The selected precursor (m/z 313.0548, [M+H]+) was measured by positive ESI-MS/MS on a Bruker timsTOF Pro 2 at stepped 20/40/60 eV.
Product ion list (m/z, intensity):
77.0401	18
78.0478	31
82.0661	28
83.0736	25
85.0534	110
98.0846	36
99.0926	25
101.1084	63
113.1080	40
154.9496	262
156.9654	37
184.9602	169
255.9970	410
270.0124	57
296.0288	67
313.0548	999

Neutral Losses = H3N (ammonia) to 296.0288
Formula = C13H17BrN2O2
Smiles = CC1CNCCN1C(=O)COc1cccc(Br)c1
